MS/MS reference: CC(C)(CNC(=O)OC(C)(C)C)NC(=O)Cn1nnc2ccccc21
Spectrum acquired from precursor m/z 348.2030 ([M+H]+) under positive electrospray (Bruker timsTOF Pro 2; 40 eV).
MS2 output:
m/z (Th)	int %	Ion
72.081	10	C4H10N+
79.055	10
84.081	47	C5H10N+
98.060	48	C5H8NO+
100.077	17	C5H10NO+
101.107	10	C5H13N2+
104.049	23
106.066	19
112.101	14	C6H12N2+
113.086	8	C6H11NO+
116.071	19	C5H10NO2+
120.045	12
121.076	42
122.060	30
132.045	100
149.073	23
175.122	8
203.118	10
231.125	20	C12H15N4O+
